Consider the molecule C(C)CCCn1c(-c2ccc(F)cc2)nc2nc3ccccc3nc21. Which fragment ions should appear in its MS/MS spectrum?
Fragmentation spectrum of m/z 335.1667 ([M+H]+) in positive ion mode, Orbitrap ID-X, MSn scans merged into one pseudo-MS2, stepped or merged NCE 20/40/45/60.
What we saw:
LARGE, >30%	335.1665 [C20H20FN4+] 265.0885 [C15H10FN4+]
MEDIUM, 5-30%	144.0555 122.0399 117.0446 90.0338
SMALL, <5%	223.0997
